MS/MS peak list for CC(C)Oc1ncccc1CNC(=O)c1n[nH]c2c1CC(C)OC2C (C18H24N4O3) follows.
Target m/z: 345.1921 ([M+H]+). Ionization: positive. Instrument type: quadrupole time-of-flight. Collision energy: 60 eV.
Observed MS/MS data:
# m/z;RelativeIntensity;assignment
67.018;21;
77.039;21;C6H5+
78.034;133;C5H4N+
80.050;948;C5H6N+
96.045;20;C5H6NO+
108.045;1000;C6H6NO+
135.056;277;C7H7N2O+
179.083;139;C9H11N2O2+
